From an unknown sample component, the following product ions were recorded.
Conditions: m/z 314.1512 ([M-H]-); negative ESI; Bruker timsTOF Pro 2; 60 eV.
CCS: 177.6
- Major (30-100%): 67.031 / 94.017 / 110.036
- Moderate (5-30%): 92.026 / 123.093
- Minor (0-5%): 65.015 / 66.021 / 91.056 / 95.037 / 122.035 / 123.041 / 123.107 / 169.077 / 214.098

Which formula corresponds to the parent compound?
C17H21N3O3
Give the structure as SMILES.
CC(C)(C)n1cc(C(=O)NCCc2ccc(C(=O)O)cc2)cn1
